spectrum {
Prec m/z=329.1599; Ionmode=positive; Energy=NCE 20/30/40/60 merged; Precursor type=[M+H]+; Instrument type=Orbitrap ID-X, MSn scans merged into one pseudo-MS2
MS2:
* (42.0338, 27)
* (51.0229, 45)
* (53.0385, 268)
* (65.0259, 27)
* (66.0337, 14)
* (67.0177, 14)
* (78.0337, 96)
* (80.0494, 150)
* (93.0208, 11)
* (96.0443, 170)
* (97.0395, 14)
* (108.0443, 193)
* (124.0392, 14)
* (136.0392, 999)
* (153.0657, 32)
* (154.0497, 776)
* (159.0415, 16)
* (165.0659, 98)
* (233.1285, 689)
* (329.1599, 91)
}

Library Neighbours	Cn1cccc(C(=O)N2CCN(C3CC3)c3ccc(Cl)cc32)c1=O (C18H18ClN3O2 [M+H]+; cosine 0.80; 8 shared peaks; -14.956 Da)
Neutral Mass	328.1535
Formula	C17H20N4O3
Smiles	Cn1cccc(C(=O)N2CCC(COc3ncccn3)CC2)c1=O
